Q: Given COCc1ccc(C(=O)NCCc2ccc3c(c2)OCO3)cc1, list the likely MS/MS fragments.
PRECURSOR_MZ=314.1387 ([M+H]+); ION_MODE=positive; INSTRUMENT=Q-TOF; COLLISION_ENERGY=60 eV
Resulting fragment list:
strong (>30%): 89.039 [C7H5+] 91.054 [C7H7+]
medium (5-30%): 119.049 [C8H7O+] 149.060 [C9H9O2+]
weak (<5%): 65.038 [C5H5+] 118.041 [C8H6O+] 121.065 [C8H9O+]
CCS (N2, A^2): 176.4
